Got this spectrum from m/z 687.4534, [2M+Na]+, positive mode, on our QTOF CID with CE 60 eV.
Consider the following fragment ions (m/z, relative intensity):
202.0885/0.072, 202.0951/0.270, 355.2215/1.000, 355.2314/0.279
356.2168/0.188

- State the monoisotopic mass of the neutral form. 332.2325
- What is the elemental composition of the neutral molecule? C17H28N6O
- In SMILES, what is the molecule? CCCN(Cc1cnn(C)c1)C(=O)NC(C)Cn1nc(C)cc1C
